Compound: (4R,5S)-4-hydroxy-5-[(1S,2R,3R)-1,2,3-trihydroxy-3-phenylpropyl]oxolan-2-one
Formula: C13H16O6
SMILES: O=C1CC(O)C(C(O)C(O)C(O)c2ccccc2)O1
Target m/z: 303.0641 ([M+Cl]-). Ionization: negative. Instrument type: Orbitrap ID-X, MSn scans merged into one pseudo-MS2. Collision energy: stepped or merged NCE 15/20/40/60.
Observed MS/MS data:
strong (>30%): 59.0136 [C2H3O2-] 81.0345 [C5H5O-] 125.0243 [C6H5O3-]
medium (5-30%): 41.0031 [C2HO-] 55.0187 [C3H3O-] 69.0345 [C4H5O-] 83.0137 [C4H3O2-] 97.0294 [C5H5O2-] 165.0556 [C9H9O3-] 249.0759 [C13H13O5-] 267.0862 [C13H15O6-] 303.0625
weak (<5%): 53.0395 [C4H5-] 79.0188 [C5H3O-] 95.0138 [C5H3O2-] 135.0451 [C8H7O2-]
